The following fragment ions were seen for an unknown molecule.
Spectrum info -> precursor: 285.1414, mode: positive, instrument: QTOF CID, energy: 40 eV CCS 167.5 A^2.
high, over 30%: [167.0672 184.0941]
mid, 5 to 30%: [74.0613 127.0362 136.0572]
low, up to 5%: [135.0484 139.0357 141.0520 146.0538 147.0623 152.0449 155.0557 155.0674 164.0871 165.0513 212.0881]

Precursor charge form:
[M+H]+
Write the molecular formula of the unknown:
C14H18F2N2O2
Can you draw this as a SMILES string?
O=C(C(N)COC)N1CCc2c(F)cc(F)cc2C1C
